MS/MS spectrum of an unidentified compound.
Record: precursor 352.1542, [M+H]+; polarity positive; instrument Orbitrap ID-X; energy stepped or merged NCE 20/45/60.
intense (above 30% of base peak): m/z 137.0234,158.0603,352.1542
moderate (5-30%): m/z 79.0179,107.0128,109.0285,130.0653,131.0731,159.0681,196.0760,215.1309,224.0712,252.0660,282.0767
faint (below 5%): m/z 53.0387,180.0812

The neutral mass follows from [M+H]+ as 352.1542 - 1.0073 = 351.1469 Da.
A 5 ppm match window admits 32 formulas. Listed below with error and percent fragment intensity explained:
C19H23F2NOS +0.2 ppm, 86%
C21H21NO4 -0.4 ppm, 100%
C14H18FN7O3 +4.0 ppm, 90%
m/z 282.0767 fits C16H12NO4+ from C21H21NO4 but has no sub-formula in C14H18FN7O3.
Highest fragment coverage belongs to C21H21NO4, which deviates by -0.4 ppm and has RDBE 12.
Peak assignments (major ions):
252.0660 C15H10NO3+, loss of C6H12O
196.0760 C13H10NO+, loss of C8H12O3
159.0681 C10H9NO+, loss of C11H13O3
158.0603 C10H8NO+, loss of C11H14O3
137.0234 C7H5O3+, loss of C14H17NO
Cleavage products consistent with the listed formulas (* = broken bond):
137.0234 *Oc1cc2c(cc1*)OCO2
It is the C21H21NO4 compound drawn as CCCCCN1C(=O)C2(COc3cc4c(cc32)OCO4)c2ccccc21.
